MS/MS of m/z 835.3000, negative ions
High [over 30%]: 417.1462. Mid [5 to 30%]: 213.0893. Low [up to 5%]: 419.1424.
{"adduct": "[2M-H]-", "neutral_mass": "418.1538", "formula": "C19H25F3N2O3S", "precursor_ion": "C38H49F6N4O6S2-", "instrument": "Bruker timsTOF Pro 2", "collision_energy": "60 eV", "ccs": "266.6"}
